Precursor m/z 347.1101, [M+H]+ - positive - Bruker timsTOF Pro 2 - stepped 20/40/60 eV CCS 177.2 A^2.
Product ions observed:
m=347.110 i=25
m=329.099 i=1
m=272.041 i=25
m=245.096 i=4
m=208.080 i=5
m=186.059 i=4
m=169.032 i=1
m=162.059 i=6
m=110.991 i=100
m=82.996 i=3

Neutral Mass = 346.1021
Formula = C14H22N2O4S2
Groups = amide, alcohol, sulfonamide, piperidine, thiophene
Smiles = CC(O)CNS(=O)(=O)CC1CCCN(C(=O)c2cccs2)C1
